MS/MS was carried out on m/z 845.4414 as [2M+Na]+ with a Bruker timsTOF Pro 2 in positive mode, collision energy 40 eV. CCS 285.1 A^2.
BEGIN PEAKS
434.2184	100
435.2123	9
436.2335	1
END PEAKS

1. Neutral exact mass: 411.2270
2. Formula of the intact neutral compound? C22H29N5O3
3. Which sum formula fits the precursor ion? C44H58N10NaO6+
